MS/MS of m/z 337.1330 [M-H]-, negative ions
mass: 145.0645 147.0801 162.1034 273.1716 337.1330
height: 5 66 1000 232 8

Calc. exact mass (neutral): 338.1413
Which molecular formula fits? C15H22N4O3S
Assign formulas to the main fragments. 273.1716 C15H21N4O-, 162.1034 C9H12N3-, 147.0801 C8H9N3-
Mass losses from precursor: O2S (sulfur dioxide) to 273.1716
Ring/double-bond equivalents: 7
Please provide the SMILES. Cc1cc2c(cc1NC(=O)NC1CCCC1)N(C)S(=O)(=O)N2C
MS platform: Orbitrap ID-X, MSn scans merged into one pseudo-MS2
Which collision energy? stepped or merged NCE 15/20/40/60
